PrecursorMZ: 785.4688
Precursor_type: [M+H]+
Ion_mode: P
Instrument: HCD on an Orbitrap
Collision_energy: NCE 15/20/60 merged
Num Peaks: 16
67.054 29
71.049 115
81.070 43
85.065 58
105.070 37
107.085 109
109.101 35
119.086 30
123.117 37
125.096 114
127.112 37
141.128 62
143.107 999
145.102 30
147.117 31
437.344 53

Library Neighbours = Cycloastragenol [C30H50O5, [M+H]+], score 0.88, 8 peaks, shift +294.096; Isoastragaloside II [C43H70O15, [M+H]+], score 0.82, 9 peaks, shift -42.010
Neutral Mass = 784.4609
Formula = C41H68O14
Precursor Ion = C41H69O14+
Fragments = 437.344 C30H45O2+, 143.107 C8H15O2+, 141.128 C9H17O+, 125.096 C8H13O+, 107.085 C8H11+, 85.065 C5H9O+, 81.070 C6H9+, 71.049 C4H7O+
Name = Astragaloside III
Smiles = CC(C)(O)C1CCC(C)(C2C(O)CC3(C)C4CC(O)C5C(C)(C)C(OC6OCC(O)C(O)C6OC6OC(CO)C(O)C(O)C6O)CCC56CC46CCC23C)O1
